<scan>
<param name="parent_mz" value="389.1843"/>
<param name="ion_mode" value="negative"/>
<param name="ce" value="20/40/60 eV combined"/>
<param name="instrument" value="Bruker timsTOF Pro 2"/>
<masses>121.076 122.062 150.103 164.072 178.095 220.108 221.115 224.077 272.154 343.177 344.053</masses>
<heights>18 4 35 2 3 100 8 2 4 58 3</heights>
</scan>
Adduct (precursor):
[M+HCOO]-
Provide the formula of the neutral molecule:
C18H24N4O3
RDB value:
9
Which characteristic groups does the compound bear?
amide; alcohol; pyridine; piperidine; imidazole
Connectivity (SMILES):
Cc1ccn(CC(C)(O)C(=O)N2CCC(c3ncc[nH]3)CC2)c(=O)c1
